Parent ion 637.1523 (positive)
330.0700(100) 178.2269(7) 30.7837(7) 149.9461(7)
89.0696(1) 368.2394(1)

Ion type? [2M+Na]+. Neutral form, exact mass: 307.0813. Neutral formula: C14H17N3OS2. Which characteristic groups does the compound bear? amide; thioether; benzene ring. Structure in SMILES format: CC(C)N(C)C(=O)CSc1nc(-c2ccccc2)ns1. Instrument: Bruker timsTOF Pro 2. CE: 60 eV. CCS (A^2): 233.1.
